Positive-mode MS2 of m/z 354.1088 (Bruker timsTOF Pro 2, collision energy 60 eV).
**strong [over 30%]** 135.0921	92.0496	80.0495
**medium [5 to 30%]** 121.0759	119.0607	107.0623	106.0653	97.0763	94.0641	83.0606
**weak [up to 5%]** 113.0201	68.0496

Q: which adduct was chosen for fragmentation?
[M+H]+
Neutral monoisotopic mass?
353.1010
Annotate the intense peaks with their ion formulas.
135.0921 C8H11N2+; 106.0653 C7H8N+; 97.0763 C5H9N2+; 92.0496 C6H6N+; 80.0495 C5H6N+
Calculated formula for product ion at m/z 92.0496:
C6H6N+
Seeing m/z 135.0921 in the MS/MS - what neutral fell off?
C8H7F2NO2S
What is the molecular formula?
C16H17F2N3O2S
Functional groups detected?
tertiary amine; sulfonamide; benzene ring; pyridine; piperazine; aryl fluoride
Predicted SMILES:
O=S(=O)(c1ccc(F)cc1F)N1CCN(Cc2ccncc2)CC1
